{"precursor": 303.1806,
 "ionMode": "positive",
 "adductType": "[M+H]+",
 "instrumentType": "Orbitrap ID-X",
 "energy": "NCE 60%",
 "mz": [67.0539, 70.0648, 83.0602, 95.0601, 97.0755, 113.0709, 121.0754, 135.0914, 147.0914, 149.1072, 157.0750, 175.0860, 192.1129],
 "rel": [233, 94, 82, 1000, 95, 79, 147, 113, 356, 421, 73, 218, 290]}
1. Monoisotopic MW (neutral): 302.1743
2. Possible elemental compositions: C15H26O6 (+1.3 ppm), C16H22N4O2 (-3.2 ppm), C8H24ClFN8O (-4.1 ppm); 9 CHNOPSFCl formulas within 5 ppm
3. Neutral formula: C16H22N4O2
4. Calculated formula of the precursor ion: C16H23N4O2+
5. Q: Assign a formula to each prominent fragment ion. 192.1129 C10H14N3O+, 149.1072 C9H13N2+, 147.0914 C9H11N2+, 95.0601 C5H7N2+, 67.0539 C5H7+
6. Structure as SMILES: Cc1cc(C2CCCN(C(=O)NCCc3ccco3)C2)n[nH]1
